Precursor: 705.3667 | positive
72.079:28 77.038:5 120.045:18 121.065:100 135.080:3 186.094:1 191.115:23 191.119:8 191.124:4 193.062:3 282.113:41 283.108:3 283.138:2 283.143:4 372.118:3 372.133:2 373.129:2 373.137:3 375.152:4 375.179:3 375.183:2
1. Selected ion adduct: [2M+H]+
2. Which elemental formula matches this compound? C21H24N2O3
3. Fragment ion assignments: 283.143 C17H19N2O2+, 282.113 C17H16NO3+, 191.119 C11H15N2O+, 121.065 C8H9O+, 120.045 C7H6NO+, 77.038 C6H5+, 72.079 C4H10N+
4. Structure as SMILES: COc1ccc(CCC(=O)Nc2ccccc2C(=O)N2CCCC2)cc1
5. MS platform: Bruker timsTOF Pro 2
6. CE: 60 eV
